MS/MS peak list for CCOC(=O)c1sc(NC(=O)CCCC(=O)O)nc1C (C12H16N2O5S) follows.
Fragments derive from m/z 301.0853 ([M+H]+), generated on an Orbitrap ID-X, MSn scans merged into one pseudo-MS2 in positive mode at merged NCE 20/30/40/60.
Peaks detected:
FAINT (≤ 5 %)	185.0014 [C6H5N2O3S+]; 227.0485 [C9H11N2O3S+]; 44.0495 [C2H6N+]; 141.0116 [C5H5N2OS+]
MODERATE (5–30 %)	115.0326 [C4H7N2S+]; 87.0438 [C4H7O2+]; 255.0434 [C10H11N2O4S+]; 88.0214; 44.9793; 43.0177 [C2H3O+]; 45.0333 [C2H5O+]
INTENSE (> 30 %)	187.0535 [C7H11N2O2S+]; 159.0221 [C5H7N2O2S+]; 301.0853 [C12H17N2O5S+]; 73.0105; 283.0750 [C12H15N2O4S+]
